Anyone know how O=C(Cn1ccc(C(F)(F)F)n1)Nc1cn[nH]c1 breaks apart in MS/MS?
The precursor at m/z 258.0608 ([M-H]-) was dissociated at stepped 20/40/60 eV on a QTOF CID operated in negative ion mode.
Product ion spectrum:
    108.021/100%
    258.061/54%
    135.018/50%
    129.028/39%
    149.033/5%
    68.996/3%
    82.010/3%
CCS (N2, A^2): 151.8
